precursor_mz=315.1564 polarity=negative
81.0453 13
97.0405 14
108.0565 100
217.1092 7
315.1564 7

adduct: [M-H]-
candidate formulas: C10H21ClN10 (-0.8 ppm), C17H29ClOS (+2.9 ppm), C16H29O2PS (+3.4 ppm), C15H20N6O2 (-3.5 ppm); 17 CHNOPSFCl formulas within 5 ppm
formula: C15H20N6O2
fragments: 217.1092 C11H13N4O-, 108.0565 C5H6N3-, 97.0405 C4H5N2O-, 81.0453 C4H5N2-
smiles: Cc1ncc(NC(=O)NC2CCCC2Oc2cnn(C)c2)cn1
name: rac-3-[(1R,2S)-2-[(1-methyl-1H-pyrazol-4-yl)oxy]cyclopentyl]-1-(2-methylpyrimidin-5-yl)urea
instrument: Orbitrap ID-X
collision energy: merged NCE 15/20/60
